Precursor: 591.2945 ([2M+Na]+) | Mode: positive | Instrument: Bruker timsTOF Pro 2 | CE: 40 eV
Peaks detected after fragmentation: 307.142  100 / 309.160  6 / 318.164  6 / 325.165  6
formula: C17H20N2O2
fragments: 307.142 C17H20N2NaO2+
